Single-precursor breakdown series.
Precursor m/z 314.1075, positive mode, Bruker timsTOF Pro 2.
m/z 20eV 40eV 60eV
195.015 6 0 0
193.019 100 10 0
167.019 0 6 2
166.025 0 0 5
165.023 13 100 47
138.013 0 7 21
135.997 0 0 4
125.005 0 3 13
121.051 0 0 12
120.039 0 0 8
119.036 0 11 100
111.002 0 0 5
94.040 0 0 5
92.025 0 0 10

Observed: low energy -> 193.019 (C7H5N4OS+) base peak; high energy -> 119.036 (C5H3N4+) base peak.
1. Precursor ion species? [M+H]+
2. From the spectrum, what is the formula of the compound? C15H15N5OS
3. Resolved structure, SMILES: CCc1cccc(NC(=O)CSc2ncnc3nc[nH]c23)c1
